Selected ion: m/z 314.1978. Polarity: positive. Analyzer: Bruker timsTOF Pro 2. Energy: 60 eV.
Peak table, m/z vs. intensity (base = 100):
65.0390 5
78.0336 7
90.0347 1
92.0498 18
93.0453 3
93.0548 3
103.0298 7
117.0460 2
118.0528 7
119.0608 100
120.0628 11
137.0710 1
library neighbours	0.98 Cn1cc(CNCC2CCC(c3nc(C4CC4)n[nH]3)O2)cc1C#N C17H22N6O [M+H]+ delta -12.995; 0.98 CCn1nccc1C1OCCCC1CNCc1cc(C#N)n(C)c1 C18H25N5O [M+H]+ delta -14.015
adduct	[M+H]+
formula	C17H23N5O
fragments	119.0608 C7H7N2+, 103.0298 C6H3N2+, 92.0498 C6H6N+
smiles	C1CCOC(c2ccnn2C)C1CNCc1cc(C#N)n(C)c1
